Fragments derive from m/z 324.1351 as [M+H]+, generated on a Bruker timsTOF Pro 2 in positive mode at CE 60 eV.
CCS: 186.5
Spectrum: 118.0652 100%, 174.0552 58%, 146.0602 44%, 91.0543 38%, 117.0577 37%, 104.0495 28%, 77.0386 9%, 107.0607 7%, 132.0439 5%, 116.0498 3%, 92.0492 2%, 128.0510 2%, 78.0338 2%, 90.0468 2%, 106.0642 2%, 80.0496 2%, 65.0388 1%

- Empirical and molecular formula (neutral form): C18H17N3O3
- SMILES: CC(=O)Nc1ccc(NC(=O)c2ccc3c(c2)CCC(=O)N3)cc1
